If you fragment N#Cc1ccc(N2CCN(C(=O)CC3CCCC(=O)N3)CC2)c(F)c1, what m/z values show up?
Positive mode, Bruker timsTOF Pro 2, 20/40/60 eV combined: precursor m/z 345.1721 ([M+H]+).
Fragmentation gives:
{"msms": {"70.065": [6, "C4H8N+"], "98.060": [70, "C5H8NO+"], "140.071": [7, "C7H10NO2+"], "163.067": [15, "C9H8FN2+"], "206.109": [47, "C11H13FN3+"], "248.119": [12, "C13H15FN3O+"], "345.172": [100, "C18H22FN4O2+"]}}
Ion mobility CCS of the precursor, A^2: 181.6
